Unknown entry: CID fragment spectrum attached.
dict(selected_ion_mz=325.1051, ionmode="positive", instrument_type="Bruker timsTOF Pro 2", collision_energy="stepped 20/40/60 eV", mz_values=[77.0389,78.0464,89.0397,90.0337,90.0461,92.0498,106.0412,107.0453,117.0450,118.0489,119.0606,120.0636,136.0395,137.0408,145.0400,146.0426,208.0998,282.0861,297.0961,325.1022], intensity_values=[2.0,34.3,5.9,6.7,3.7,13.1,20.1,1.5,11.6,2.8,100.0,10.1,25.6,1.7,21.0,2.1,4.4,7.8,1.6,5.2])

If [M+H]+ is correct, the neutral compound is 325.1051 - 1.0073 = 324.0978 Da.
Entry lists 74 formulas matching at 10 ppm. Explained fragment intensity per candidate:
C12H13FN6O4 -1.3 ppm, 100%
C15H12N6O3 +2.3 ppm, 100%
C13H17N4O4P -2.8 ppm, 99%
C14H17ClN4O3 -3.4 ppm, 97%
Result: C15H12N6O3 (+2.3 ppm, RDBE 13). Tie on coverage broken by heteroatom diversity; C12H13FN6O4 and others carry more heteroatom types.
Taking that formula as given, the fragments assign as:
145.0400 C8H5N2O+, loss of C7H8N4O2
136.0395 C7H6NO2+, loss of C8H7N5O
119.0606 C7H7N2+, loss of C8H6N4O3
117.0450 C7H5N2+, loss of C8H8N4O3
92.0498 C6H6N+, loss of C9H7N5O3
90.0337 C6H4N+, loss of C9H9N5O3
78.0464 C6H6+, loss of C9H7N6O3
The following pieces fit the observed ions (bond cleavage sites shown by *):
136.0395 *Cc1ccc([N+](=O)[O-])cc1
The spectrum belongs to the C15H12N6O3 compound O=C(NCc1ccc([N+](=O)[O-])cc1)c1cccc(-n2cnnn2)c1.
